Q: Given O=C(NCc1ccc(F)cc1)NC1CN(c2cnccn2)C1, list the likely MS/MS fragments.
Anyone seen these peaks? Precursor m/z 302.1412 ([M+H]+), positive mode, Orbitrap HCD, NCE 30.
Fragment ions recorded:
strong (>30%): 134.071 177.077
medium (5-30%): 108.055 109.045 151.098 302.141
weak (<5%): 81.033 81.070 105.033
